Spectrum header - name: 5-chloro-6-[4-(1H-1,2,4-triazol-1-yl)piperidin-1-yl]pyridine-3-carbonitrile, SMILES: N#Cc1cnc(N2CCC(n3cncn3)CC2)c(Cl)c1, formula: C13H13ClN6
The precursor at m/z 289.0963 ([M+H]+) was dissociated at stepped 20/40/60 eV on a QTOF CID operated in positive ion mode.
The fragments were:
s (over 30%): 166.018 [C7H5ClN3+] / 220.065 [C11H11ClN3+]
m (5 to 30%): 136.991 [C6H2ClN2+] / 192.033 [C9H7ClN3+]
w (up to 5%): 103.030 [C6H3N2+] / 109.980 [C5HClN+] / 139.007 [C6H4ClN2+] / 156.057
